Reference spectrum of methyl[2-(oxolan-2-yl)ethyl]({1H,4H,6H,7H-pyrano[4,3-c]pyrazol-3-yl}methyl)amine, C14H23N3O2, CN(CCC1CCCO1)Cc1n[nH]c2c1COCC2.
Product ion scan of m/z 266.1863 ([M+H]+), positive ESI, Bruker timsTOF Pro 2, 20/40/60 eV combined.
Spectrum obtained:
266.187 (int. 999)
180.114 (int. 57)
139.087 (int. 27)
137.071 (int. 508)
130.123 (int. 183)
110.061 (int. 71)
107.061 (int. 357)
